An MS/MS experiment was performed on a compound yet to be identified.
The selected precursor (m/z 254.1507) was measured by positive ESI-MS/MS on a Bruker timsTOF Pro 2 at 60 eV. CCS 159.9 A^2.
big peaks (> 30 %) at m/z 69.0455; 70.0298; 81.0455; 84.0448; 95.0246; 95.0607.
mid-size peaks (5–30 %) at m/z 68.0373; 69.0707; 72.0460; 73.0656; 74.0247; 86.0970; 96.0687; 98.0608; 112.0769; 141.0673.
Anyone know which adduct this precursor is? [M+H]+. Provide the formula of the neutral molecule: C12H19N3O3. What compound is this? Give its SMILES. CCC(C)C(NC(=O)CCn1ccnc1)C(=O)O.
